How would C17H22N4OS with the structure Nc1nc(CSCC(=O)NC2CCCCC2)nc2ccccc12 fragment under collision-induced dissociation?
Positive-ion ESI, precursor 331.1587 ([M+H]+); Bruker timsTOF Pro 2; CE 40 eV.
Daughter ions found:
strong (>30%): 190.0443
medium (5-30%): 204.0601 129.0456
weak (<5%): 160.0875 159.0798 173.0177
Collision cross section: 183.1
